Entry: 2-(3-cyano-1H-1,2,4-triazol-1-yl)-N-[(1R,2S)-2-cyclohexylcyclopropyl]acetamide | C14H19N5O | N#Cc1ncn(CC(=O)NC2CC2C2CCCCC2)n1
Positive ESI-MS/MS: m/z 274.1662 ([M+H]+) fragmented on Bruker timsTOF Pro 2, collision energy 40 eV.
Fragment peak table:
77.040	42	C6H5+
79.055	88	C6H7+
81.070	73	C6H9+
84.080	16	C5H10N+
91.055	24	C7H7+
93.071	100	C7H9+
95.073	13	C6H9N+
95.086	61	C7H11+
110.096	17	C7H12N+
122.107	10
123.118	14	C9H15+
163.051	15
